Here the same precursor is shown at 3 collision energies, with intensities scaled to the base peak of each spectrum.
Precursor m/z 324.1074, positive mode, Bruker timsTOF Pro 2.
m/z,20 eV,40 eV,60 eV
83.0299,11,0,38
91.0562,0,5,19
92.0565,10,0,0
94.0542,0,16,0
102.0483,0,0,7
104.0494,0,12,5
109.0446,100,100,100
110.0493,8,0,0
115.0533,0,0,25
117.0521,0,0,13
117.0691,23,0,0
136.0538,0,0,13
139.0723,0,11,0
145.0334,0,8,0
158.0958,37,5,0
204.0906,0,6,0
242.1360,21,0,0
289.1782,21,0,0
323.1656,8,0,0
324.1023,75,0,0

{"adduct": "[M+H]+", "fragments": "117.0691 C9H9+; 115.0533 C9H7+; 109.0446 C7H6F+", "formula": "C16H18FNO3S", "smiles": "O=S(=O)(Cc1cccc(F)c1)NCC(O)Cc1ccccc1"}
